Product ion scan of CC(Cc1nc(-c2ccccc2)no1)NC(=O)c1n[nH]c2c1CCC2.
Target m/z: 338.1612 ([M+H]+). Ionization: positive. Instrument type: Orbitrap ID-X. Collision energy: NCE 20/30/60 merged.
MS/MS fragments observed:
+ (below 5%):
220.1084,95.0489,41.0385 [C3H5+]
++ (5-30%):
338.1611 [C18H20N5O2+],187.0866 [C11H11N2O+]
+++ (above 30% of base peak):
178.0975 [C9H12N3O+],153.0657,152.0817 [C7H10N3O+],135.0551 [C7H7N2O+],69.0332 [C4H5O+]
